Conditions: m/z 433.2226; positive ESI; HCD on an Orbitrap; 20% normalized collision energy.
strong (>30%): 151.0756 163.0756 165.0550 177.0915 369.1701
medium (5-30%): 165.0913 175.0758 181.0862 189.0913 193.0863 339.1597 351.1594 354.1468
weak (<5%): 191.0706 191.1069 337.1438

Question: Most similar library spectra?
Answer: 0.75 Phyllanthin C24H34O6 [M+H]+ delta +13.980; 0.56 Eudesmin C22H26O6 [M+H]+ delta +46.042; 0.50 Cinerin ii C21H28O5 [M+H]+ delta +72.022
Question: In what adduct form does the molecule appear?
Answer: [M+H]+
Question: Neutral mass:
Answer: 432.2148
Question: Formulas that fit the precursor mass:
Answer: C20H37ClN4S2 (+1.2 ppm), C24H32O7 (+1.2 ppm), C17H38ClFN4OS2 (-1.5 ppm), C19H33ClF4N2O2 (-3.1 ppm); 66 CHNOPSFCl formulas within 5 ppm
Question: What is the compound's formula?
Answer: C24H32O7
Question: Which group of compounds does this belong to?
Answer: Lignans, neolignans and related compounds / Dibenzylbutane lignans
Question: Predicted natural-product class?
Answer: Shikimates and Phenylpropanoids > Lignans > Dibenzylbutane lignans
Question: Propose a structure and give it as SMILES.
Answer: COc1cc(CC(COC)C(COC)Cc2cc(OC)c3c(c2)OCO3)ccc1OC
Question: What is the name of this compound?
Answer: Niranthin
